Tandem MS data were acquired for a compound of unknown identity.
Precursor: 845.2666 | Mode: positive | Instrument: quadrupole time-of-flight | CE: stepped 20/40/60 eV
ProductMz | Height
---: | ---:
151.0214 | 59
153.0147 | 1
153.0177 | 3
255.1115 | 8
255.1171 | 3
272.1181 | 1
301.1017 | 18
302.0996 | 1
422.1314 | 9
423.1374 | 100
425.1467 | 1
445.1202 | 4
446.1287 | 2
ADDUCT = [2M+H]+
PRECURSOR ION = C46H45N4O8S2+
FORMULA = C23H22N2O4S
SMILES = COc1cc(NC(=O)c2cc3c(s2)CCC3)c(OC)cc1NC(=O)c1ccccc1
NAME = N-(4-benzamido-2,5-dimethoxyphenyl)-4H,5H,6H-cyclopenta[b]thiophene-2-carboxamide
